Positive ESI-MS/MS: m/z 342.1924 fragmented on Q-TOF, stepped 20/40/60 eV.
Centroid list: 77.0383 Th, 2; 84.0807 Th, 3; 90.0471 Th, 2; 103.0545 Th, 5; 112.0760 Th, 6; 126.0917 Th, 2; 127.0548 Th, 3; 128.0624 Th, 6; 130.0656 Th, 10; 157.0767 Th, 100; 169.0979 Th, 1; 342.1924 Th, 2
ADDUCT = [M+H]+
FORMULA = C18H23N5O2
GROUPS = amide, urea, benzene ring, piperidine, pyrazole
SMILES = CNC(=O)C1CCN(C(=O)NCc2ccc(-n3cccn3)cc2)CC1
